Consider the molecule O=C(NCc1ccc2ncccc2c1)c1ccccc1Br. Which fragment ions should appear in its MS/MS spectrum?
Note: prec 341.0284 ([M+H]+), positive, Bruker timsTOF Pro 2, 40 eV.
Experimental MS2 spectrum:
341.030  999
143.074  632
182.945  538
158.084  322
157.077  319
142.066  179
130.066  138
CCS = 172.5
